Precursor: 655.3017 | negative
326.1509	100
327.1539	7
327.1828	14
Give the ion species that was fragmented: [2M-H]-
Which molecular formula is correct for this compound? C17H20N4O3
MS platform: Bruker timsTOF Pro 2
Energy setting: 20 eV
CCS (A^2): 269.0
